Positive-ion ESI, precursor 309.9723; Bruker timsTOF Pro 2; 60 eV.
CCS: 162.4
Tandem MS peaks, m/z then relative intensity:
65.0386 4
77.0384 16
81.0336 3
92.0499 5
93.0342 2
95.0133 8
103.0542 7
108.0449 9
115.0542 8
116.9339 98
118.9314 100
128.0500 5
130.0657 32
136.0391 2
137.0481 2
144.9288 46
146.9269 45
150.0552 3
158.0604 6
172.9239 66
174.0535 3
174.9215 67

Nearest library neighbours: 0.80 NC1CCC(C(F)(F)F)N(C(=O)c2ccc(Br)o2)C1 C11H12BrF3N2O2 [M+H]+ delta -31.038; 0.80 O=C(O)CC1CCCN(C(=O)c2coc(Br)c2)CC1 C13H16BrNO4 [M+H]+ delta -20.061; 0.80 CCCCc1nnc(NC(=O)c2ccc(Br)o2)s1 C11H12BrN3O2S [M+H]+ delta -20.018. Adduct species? [M+H]+. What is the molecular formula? C12H8BrNO4. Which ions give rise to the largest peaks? 172.9239 C5H2BrO2+; 144.9288 C4H2BrO+; 116.9339 C3H2Br+; 108.0449 C6H6NO+; 77.0384 C6H5+. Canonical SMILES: O=C(O)c1ccc(NC(=O)c2coc(Br)c2)cc1. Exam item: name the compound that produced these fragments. 4-(5-bromofuran-3-amido)benzoic acid.
